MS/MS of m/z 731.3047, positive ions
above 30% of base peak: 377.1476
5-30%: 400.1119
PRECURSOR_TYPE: [2M+Na]+. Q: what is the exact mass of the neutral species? 354.1580. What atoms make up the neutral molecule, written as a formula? C20H22N2O4. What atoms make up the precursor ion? C40H44N4NaO8+. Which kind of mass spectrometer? Bruker timsTOF Pro 2. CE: 20 eV. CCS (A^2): 255.6.
